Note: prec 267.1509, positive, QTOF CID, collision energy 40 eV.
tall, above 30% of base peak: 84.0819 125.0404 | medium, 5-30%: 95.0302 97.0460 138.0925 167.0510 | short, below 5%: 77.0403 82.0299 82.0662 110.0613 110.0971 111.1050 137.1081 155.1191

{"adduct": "[M+H]+", "formula": "C14H19FN2O2", "smiles": "NC1CCCN(C(=O)CCOc2ccccc2F)C1"}
